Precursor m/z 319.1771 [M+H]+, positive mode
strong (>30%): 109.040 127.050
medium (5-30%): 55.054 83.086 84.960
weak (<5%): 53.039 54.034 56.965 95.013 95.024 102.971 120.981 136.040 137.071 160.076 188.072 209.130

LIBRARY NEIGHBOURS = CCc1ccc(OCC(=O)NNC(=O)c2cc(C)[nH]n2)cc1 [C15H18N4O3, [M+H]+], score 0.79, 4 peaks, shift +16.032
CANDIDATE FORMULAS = C8H24ClFN8O2 (+1.1 ppm), C13H23FN4O4 (-1.6 ppm), C16H22N4O3 (+2.0 ppm), C13H26ClF3N2O (+3.9 ppm), C12H26F3N2O2P (+4.5 ppm); 12 CHNOPSFCl formulas within 5 ppm
FORMULA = C16H22N4O3
RDBE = 8
GROUPS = amide; imide; pyrazole
SMILES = Cc1cc(C(=O)NC2CCC(=O)NC2=O)nn1C1CCCCC1
INSTRUMENT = Orbitrap ID-X
COLLISION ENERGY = NCE 60%
